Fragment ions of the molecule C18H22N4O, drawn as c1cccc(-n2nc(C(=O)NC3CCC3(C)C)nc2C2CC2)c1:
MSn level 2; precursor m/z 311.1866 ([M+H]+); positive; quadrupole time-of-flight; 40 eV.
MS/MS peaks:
117.045 8
145.040 2
212.082 100 C12H10N3O+
229.109 5 C12H13N4O+
230.095 9
Ion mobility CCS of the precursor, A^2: 184.6
